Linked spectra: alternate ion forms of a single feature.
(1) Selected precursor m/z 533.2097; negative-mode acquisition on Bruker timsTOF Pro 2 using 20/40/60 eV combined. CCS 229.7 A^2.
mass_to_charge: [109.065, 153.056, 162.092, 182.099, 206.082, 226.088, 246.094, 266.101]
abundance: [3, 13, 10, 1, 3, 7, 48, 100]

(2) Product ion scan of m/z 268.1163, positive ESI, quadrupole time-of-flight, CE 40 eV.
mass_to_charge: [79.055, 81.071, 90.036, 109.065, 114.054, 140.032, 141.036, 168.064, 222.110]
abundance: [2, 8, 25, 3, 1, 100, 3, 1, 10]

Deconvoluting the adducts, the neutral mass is 267.1085 from 533.2097 as [2M-H]-; 267.1090 from 268.1163 as [M+H]+.
Formula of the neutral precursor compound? C11H16F3NO3. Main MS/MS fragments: from the [2M-H]- precursor, 266.101 C11H15F3NO3-, 246.094 C11H14F2NO3-, 206.082 C11H12NO3-, 162.092 C10H12NO-, 153.056 C8H9O3-. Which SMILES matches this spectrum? CN(CC(F)(F)F)C(=O)C1CCCC(C(=O)O)C1.
